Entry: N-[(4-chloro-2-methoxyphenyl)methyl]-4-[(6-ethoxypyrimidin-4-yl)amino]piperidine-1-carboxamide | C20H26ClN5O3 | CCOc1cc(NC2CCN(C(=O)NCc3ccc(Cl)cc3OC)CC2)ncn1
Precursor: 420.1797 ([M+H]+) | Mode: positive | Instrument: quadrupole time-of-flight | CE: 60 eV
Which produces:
| mz | Abundance |
| :--- | :--- |
| 84.0813 | 12 |
| 89.0389 | 8 |
| 91.0546 | 3 |
| 99.0000 | 5 |
| 112.0509 | 27 |
| 125.0155 | 100 |
| 127.0312 | 3 |
| 138.0300 | 11 |
| 140.0818 | 5 |
| 150.0667 | 6 |
| 155.0261 | 37 |
| 221.1035 | 4 |
Collision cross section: 189.9
